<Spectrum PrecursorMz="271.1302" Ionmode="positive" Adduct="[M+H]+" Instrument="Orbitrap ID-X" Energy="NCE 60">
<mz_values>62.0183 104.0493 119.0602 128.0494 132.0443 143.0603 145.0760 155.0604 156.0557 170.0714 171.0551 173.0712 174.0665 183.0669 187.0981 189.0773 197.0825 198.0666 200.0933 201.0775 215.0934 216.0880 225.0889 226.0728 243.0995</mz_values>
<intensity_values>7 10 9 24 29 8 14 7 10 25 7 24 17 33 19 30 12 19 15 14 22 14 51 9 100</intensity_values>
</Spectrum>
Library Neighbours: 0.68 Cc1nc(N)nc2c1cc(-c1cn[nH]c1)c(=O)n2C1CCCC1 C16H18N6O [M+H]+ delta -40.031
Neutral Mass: 270.1229
Formula: C13H14N6O
Fragments: 243.0995 C11H11N6O+, 225.0889 C11H9N6+, 189.0773 C9H9N4O+, 183.0669 C10H7N4+, 170.0714 C10H8N3+
Groups: pyridine, pyrazole, pyrimidine
Smiles: CCn1c(=O)c(-c2ccn[nH]2)cc2c(C)nc(N)nc21
Name: voxtalisib
